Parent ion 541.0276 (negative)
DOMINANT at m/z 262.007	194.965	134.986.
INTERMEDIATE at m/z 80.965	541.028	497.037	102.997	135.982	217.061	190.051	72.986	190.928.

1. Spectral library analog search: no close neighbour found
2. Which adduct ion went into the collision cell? [M-H]-
3. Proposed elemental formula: C18H18N6O8S3
4. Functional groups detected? carboxylic acid; amide; lactam; alcohol; sulfonic acid; thioether; benzene ring
5. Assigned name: Cefonicid
6. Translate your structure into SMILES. O=C(O)C1=C(CSc2nnnn2CS(=O)(=O)O)CSC2C(NC(=O)C(O)c3ccccc3)C(=O)N12
7. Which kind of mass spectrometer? Orbitrap ID-X
8. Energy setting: NCE 20
